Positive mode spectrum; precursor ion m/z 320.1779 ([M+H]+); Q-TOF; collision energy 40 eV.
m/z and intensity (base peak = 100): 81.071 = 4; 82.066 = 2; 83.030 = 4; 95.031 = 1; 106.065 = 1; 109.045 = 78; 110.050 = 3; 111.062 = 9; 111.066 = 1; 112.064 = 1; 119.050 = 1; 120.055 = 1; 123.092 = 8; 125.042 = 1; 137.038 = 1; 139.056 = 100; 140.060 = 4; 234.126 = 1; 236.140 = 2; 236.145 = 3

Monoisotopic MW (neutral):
319.1696
Molecular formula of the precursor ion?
C17H23FN3O2+
Which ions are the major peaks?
236.145 C14H19FNO+, 139.056 C8H8FO+, 111.062 C7H8F+, 109.045 C7H6F+, 83.030 C5H4F+, 81.071 C6H9+
m/z 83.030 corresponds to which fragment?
C5H4F+
Which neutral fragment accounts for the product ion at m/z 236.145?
C3H4N2O
Any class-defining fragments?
109.045 = fluorobenzyl
What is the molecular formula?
C17H22FN3O2
Unsaturation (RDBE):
8
Functional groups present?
methoxy, secondary amine, benzene ring, aryl fluoride
Which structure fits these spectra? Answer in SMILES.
COc1ccc(F)cc1CNC1(c2noc(C)n2)CCCCC1
